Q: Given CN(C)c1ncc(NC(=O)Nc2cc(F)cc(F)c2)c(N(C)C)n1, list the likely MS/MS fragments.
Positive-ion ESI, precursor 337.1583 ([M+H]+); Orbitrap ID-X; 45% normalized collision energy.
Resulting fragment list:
Large [over 30%]: 208.120
Medium [5 to 30%]: 180.125 / 182.140
Small [up to 5%]: 193.096
